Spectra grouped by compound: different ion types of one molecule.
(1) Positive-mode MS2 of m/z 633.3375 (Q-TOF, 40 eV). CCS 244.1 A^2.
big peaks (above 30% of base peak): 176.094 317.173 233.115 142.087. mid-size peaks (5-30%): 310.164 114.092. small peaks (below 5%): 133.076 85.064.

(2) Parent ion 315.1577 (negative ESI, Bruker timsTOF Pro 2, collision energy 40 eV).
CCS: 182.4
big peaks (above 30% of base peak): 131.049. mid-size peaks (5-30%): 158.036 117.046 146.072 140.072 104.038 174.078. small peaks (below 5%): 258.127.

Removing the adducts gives 316.1651 from 633.3375 as [2M+H]+, 316.1650 from 315.1577 as [M-H]-.
Formula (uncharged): C15H20N6O2
Q: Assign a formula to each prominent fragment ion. from the [2M+H]+ precursor, 317.173 C15H21N6O2+; 233.115 C10H13N6O+; 176.094 C8H10N5+; 142.087 C7H12NO2+; 114.092 C6H12NO+
Propose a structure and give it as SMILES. Cn1nnnc1-c1cccc(NC(=O)CNC(=O)C(C)(C)C)c1
